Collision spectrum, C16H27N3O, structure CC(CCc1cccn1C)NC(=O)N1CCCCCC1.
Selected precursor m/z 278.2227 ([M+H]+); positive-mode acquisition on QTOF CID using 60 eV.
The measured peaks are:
<pre>
122.060 : 13 "C7H8NO+"
100.112 : 22 "C6H14N+"
98.097 : 23 "C6H12N+"
94.065 : 100 "C6H8N+"
93.058 : 12 "C6H7N+"
83.085 : 6 "C6H11+"
82.065 : 3 "C5H8N+"
81.070 : 5 "C6H9+"
79.055 : 4 "C6H7+"
78.034 : 4 "C5H4N+"
77.039 : 3 "C6H5+"
67.055 : 3 "C5H7+"
</pre>
Collision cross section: 166.5
